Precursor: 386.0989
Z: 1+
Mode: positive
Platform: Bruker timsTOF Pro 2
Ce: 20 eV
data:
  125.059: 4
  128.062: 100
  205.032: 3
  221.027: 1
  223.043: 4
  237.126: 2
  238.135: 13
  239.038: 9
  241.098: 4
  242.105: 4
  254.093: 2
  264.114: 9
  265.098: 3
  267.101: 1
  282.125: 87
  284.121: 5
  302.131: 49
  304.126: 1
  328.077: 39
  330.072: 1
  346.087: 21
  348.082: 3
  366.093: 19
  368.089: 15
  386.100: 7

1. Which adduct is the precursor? [M+H]+
2. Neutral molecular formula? C16H17F2N3O4S
3. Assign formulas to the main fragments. 366.093 C16H17FN3O4S+, 346.087 C16H16N3O4S+, 128.062 C5H7FN3+
4. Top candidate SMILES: Cc1[nH]nc(C(F)F)c1NS(=O)(=O)c1cc(C(=O)O)cc2c1CCCC2
